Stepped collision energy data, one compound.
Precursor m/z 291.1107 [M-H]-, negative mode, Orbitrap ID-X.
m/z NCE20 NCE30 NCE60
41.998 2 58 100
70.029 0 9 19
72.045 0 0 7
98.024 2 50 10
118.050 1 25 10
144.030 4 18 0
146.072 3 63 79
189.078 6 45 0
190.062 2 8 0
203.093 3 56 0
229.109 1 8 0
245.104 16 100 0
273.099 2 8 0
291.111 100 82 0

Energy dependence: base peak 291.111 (C13H15N4O4-) at low CE -> 41.998 (CNO-) at high CE.
{"fragments": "245.104 C12H13N4O2-, 203.093 C10H11N4O-, 189.078 C9H9N4O-, 146.072 C8H8N3-, 144.030 C5H6NO4-, 118.050 C4H8NO3-, 98.024 C4H4NO2-, 70.029 C3H4NO-", "formula": "C13H16N4O4", "smiles": "Cc1cc2ncc(C(=O)NCC(C)(O)C(=O)O)c(C)n2n1"}
